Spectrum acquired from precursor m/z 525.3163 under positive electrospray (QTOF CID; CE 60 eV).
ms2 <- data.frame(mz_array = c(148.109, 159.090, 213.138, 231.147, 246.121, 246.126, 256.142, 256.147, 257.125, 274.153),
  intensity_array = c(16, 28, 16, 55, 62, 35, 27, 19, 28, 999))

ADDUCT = [2M+Na]+
NEUTRAL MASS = 251.1634
FORMULA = C13H21N3O2
PRECURSOR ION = C26H42N6NaO4+
SMILES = NC(=O)NC1(C(=O)N(C2CCC2)C2CCC2)CC1
